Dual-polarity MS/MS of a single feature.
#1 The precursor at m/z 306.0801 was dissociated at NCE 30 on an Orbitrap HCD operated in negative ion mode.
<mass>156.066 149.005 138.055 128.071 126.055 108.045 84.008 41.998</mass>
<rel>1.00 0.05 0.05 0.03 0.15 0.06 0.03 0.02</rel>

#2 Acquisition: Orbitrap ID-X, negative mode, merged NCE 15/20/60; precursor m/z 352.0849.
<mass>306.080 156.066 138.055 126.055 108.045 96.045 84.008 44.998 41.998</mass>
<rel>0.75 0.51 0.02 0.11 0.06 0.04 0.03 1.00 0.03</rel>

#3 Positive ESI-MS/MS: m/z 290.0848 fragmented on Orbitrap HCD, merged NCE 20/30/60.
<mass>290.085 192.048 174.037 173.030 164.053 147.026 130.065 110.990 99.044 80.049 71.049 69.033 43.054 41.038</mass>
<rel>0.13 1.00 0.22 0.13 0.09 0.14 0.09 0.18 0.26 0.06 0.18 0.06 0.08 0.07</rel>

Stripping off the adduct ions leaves 307.0874 from 306.0801 as [M-H]-; 307.0867 from 352.0849 as [M+HCOO]-; 307.0881 from 290.0848 as [M+H-H2O]+.
1. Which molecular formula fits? C15H17NO4S
2. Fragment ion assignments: from the [M-H]- precursor, 156.066 C7H10NO3-, 149.005 C8H5OS-, 138.055 C7H8NO2-, 126.055 C6H8NO2-, 108.045 C6H6NO-
3. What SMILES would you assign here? O=C(NCC(O)c1ccc(-c2cccs2)o1)C1CCOC1
